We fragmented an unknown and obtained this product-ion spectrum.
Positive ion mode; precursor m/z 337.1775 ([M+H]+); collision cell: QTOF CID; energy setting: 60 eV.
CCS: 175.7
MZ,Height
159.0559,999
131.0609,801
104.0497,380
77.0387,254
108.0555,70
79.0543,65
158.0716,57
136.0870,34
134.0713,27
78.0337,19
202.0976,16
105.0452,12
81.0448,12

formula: C18H20N6O
smiles: Cc1ccn2cc(C(=O)N3CCCN(c4cccnn4)CC3)nc2c1
